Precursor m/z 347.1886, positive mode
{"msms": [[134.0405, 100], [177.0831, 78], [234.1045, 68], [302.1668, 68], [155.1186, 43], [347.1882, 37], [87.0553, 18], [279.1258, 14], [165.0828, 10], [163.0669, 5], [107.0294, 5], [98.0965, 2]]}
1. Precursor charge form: [M+H]+
2. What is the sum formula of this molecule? C18H23FN4O2
3. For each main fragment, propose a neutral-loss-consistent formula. 234.1045 C12H13FN3O+, 177.0831 C10H10FN2+, 134.0405 C8H5FN+
4. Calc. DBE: 9
5. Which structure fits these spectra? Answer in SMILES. CN(Cc1cc(C#N)ccc1F)C(=O)CN(CC(N)=O)C1CCCC1
6. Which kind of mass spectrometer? Bruker timsTOF Pro 2
7. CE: 20/40/60 eV combined
8. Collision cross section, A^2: 182.7
